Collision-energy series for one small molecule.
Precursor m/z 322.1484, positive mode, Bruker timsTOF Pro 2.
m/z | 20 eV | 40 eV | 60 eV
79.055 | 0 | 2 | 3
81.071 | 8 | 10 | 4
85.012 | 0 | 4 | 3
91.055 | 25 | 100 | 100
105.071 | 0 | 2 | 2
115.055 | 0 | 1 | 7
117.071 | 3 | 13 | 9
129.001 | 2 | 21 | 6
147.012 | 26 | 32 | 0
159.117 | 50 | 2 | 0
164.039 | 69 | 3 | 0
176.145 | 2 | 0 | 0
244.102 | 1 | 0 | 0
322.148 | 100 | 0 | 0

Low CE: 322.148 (C17H24NO3S+) most intense. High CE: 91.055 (C7H7+) most intense.
adduct	[M+H]+
fragments	164.039 C5H10NO3S+, 159.117 C12H15+, 147.012 C5H7O3S+, 129.001 C5H5O2S+, 117.071 C9H9+, 91.055 C7H7+
formula	C17H23NO3S
smiles	O=C(NC1CCC(c2ccccc2)CC1)C1CCS(=O)(=O)C1
name	1,1-dioxo-N-(4-phenylcyclohexyl)-1lambda6-thiolane-3-carboxamide
